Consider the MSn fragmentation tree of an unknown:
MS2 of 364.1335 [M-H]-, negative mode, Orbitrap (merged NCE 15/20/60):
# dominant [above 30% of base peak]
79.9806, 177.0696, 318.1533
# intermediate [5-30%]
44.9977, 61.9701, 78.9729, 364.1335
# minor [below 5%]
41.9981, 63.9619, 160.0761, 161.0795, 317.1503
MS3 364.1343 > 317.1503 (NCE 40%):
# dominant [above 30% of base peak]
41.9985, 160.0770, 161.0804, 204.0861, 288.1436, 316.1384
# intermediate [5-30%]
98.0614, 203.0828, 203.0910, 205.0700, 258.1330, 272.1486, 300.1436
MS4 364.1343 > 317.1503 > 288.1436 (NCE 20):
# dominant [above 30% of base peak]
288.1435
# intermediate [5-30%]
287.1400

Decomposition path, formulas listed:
C17H22N3O4S- -(HNS)-> C17H21N2O4-
formula	C17H23N3O4S
smiles	Cc1oc2ccccc2c1CNC(=O)N1CCC(CS(N)(=O)=O)CC1
